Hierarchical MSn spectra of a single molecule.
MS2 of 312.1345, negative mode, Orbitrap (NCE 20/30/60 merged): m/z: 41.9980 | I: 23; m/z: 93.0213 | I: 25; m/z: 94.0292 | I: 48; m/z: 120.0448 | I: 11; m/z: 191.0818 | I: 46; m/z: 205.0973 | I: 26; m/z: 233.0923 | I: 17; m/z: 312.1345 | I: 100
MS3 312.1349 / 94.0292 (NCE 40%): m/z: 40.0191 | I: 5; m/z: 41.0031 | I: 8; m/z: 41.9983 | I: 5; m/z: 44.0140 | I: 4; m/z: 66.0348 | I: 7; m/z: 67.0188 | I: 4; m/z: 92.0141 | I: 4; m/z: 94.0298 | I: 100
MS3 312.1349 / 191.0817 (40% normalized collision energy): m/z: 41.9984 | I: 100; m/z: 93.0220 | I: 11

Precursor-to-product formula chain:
C17H18N3O3-, minus C12H14N2O2 gives C5H4NO-
C17H18N3O3-, minus C7H7NO gives C10H11N2O2-
- How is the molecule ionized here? [M-H]-
- Candidate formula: C17H19N3O3
- Deduced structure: c1cccnc1C(O)CNC(=O)c1ccnc(OCC2CC2)c1
